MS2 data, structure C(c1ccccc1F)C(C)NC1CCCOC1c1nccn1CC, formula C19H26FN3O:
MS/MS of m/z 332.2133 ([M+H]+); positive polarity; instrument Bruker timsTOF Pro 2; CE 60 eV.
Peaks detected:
- abundant, > 30 %: 81.045 82.053 [C4H6N2+] 109.045 [C7H6F+] 109.077
- less abundant, 5–30 %: 83.030 95.061 [C5H7N2+] 110.084 [C6H10N2+] 111.092 [C6H11N2+] 121.077 123.056 [C6H7N2O+] 123.092 133.077 137.072 [C7H9N2O+] 149.108 151.088 [C8H11N2O+] 179.119 [C10H15N2O+]
Ion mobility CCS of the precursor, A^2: 175.2
